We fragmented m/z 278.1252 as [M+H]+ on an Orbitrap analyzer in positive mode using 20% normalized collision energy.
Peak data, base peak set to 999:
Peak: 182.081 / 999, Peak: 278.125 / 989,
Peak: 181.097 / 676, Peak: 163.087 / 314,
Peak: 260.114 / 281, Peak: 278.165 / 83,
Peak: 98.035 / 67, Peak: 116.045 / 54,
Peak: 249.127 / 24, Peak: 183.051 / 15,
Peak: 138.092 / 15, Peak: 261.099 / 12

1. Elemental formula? C12H15N5O3
2. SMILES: O=C(NCc1nc(=O)[nH][nH]1)c1coc(C2CCCC2)n1
